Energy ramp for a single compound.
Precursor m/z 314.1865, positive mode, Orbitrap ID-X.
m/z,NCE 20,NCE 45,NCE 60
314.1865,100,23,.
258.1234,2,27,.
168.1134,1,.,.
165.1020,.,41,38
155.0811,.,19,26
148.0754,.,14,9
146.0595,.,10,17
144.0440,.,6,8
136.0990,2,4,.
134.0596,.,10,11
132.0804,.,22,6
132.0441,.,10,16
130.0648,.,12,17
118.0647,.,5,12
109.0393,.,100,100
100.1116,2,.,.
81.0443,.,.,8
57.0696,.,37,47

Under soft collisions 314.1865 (C18H24N3O2+) leads; under hard collisions 109.0393 (C5H5N2O+) leads.
Adduct	[M+H]+
Fragments	258.1234 C14H16N3O2+, 165.1020 C9H13N2O+, 148.0754 C9H10NO+, 146.0595 C9H8NO+, 134.0596 C8H8NO+, 132.0804 C9H10N+, 132.0441 C8H6NO+, 130.0648 C9H8N+
Formula	C18H23N3O2
Smiles	Cn1nc(C(C)(C)C)cc1C(=O)N1CC(CO)c2ccccc21
